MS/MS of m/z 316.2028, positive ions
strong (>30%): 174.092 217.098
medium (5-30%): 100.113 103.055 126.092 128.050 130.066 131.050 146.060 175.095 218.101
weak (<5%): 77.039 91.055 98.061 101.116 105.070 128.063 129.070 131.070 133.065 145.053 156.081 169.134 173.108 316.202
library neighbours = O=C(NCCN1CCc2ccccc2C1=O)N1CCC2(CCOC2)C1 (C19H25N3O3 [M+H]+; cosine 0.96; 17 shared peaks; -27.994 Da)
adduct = [M+H]+
formula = C18H25N3O2
fragments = 217.098 C12H13N2O2+, 174.092 C11H12NO+, 131.050 C9H7O+, 130.066 C9H8N+, 100.113 C6H14N+
rdbe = 8
smiles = C(CNC(=O)N(CC)CC(=C)C)N1CCc2ccccc2C1=O
instrument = Bruker timsTOF Pro 2
collision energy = 20/40/60 eV combined
ccs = 178.8
